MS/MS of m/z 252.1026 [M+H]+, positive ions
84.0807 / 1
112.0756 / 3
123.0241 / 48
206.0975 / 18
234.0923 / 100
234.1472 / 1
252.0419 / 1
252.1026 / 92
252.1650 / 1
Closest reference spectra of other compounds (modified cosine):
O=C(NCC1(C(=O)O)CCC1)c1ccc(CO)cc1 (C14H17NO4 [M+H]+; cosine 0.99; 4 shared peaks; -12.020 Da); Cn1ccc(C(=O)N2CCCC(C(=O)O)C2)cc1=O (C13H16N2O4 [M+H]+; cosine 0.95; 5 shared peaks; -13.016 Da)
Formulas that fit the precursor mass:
C9H13N7S (0.0 ppm), C13H14FNO3 (-1.8 ppm), C7H15FN5O2P (+2.3 ppm), C6H11F2N7O2 (+4.4 ppm); 10 CHNOPSFCl formulas within 5 ppm
Best-fit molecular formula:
C13H14FNO3
Fragmentation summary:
234.0923 C13H13FNO2+, 206.0975 C12H13FNO+, 123.0241 C7H4FO+
Which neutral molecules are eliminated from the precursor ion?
H2O (water) to 234.0923; CH2O2 (formic acid (or H2O + CO)) to 206.0975
Structure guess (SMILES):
O=C(O)C1CCCN(C(=O)c2ccccc2F)C1
Which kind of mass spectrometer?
Orbitrap ID-X
Collision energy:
NCE 15%
